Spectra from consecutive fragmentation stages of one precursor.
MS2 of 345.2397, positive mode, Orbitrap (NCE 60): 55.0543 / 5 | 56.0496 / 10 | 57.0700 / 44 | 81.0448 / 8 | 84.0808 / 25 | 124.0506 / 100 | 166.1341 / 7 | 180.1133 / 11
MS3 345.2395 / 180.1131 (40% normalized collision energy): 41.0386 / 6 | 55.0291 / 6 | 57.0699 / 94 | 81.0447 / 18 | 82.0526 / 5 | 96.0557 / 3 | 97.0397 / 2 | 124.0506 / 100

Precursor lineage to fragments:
C18H29N6O+, minus C9H15N3 gives C9H14N3O+
Which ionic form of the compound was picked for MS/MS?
[M+H]+
Empirical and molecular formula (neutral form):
C18H28N6O
Any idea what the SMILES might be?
Cc1c(NC(=O)N2CCC(c3ccnn3C)CC2)cnn1CC(C)C
